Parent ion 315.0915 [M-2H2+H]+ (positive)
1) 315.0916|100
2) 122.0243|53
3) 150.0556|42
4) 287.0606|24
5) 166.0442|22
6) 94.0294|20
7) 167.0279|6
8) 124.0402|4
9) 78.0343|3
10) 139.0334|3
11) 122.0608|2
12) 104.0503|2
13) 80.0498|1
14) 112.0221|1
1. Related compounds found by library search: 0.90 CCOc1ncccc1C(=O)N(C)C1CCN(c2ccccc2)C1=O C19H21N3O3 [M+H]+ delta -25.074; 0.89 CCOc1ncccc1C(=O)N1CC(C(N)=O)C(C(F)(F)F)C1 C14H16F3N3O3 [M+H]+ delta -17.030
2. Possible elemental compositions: C13H12F2N8 (+0.7 ppm), C10H21F3N4S2 (-1.4 ppm), C15H18N4O2S (+1.5 ppm), C10H13F3N8O (-2.9 ppm), C12H22ClF3N2S (+3.4 ppm); 60 CHNOPSFCl formulas within 10 ppm
3. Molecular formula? C15H18N4O2S
4. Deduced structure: N(C(=O)c1cccnc1OCC)c1nc2c(s1)CN(C)CC2
5. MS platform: Bruker timsTOF Pro 2
6. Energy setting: stepped 20/40/60 eV
7. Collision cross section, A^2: 169.6
